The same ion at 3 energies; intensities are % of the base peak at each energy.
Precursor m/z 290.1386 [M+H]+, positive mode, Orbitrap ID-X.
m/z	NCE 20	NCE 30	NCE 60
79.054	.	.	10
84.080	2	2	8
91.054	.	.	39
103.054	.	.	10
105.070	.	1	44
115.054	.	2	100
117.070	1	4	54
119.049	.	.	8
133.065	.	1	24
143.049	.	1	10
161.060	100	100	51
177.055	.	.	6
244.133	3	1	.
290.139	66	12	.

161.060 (C10H9O2+) rules the low-energy spectrum, and 115.054 (C9H7+) rules the high-energy one.
Fragment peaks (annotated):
161.060 C10H9O2+, 133.065 C9H9O+, 117.070 C9H9+, 115.054 C9H7+, 105.070 C8H9+, 91.054 C7H7+
So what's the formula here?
C16H19NO4
What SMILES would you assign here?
O=C(O)C1CCCCN1C(=O)c1cccc2c1COCC2
